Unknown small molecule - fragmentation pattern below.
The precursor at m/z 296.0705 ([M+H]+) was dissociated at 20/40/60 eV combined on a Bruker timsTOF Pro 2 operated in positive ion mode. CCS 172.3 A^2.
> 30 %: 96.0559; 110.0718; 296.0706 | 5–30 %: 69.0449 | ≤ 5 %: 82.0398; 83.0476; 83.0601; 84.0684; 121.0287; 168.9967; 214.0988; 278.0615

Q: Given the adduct [M+H]+, what is the neutral mass? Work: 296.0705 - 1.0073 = 295.0632 Da.
Elemental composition C12H13N3O4S (+1.9 ppm, RDBE 8), picked from 51 formulas within 10 ppm.
Formulas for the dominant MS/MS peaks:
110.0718 C5H8N3+, loss of C7H6O4S
96.0559 C4H6N3+, loss of C8H8O4S
69.0449 C3H5N2+, loss of C9H9NO4S
We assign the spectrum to 4-[(1-ethyl-1H-pyrazol-4-yl)sulfamoyl]benzoic acid, formula C12H13N3O4S, SMILES CCn1cc(NS(=O)(=O)c2ccc(C(=O)O)cc2)cn1.
